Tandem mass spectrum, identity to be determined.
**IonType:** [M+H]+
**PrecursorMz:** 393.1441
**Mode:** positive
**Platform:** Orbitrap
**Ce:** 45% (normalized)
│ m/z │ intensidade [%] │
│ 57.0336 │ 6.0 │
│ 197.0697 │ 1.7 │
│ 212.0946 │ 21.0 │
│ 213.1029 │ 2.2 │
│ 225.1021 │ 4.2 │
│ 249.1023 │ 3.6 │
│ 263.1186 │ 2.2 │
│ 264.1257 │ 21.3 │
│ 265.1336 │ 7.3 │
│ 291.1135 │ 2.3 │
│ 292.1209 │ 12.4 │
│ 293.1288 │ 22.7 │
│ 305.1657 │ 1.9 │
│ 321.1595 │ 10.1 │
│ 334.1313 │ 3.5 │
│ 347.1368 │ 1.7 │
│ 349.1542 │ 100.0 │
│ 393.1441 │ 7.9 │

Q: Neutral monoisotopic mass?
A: 392.1372
Q: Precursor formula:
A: C22H21N2O5+
Q: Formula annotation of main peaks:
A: 349.1542 C21H21N2O3+; 293.1288 C18H17N2O2+; 264.1257 C17H16N2O+
Q: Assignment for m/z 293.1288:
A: C18H17N2O2+
Q: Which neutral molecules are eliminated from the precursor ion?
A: CO2 (carbon dioxide) to 349.1542
Q: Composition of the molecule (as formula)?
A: C22H20N2O5
Q: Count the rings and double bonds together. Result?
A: 14
Q: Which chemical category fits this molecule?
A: Alkaloids and derivatives / Camptothecins
Q: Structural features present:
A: lactone; phenol; alcohol; benzene ring; pyridine
Q: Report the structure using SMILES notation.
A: C1(=O)OCc2c(cc3n(c2=O)Cc2c-3nc3ccc(O)cc3c2CC)C1(O)CC
Q: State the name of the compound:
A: 7-Ethyl-10-hydroxycamptothecin
